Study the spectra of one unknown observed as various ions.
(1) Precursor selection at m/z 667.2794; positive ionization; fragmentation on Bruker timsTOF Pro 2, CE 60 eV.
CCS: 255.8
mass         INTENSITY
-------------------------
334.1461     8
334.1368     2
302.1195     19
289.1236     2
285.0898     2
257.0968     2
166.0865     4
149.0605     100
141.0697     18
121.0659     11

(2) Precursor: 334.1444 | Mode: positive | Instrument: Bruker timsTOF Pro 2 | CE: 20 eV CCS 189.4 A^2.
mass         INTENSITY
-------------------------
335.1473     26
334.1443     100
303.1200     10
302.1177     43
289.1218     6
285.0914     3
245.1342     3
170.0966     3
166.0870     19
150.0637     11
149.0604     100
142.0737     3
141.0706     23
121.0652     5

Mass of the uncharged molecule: 333.1361 from 667.2794 as [2M+H]+; 333.1371 from 334.1444 as [M+H]+.
Formula: C21H19NO3
Fragments: from the [M+H]+ precursor, 302.1177 C20H16NO2+, 166.0870 C9H12NO2+, 149.0604 C9H9O2+, 141.0706 C11H9+, 121.0652 C8H9O+
Smiles: COC(=O)c1ccc(CNC(=O)Cc2ccc3ccccc3c2)cc1
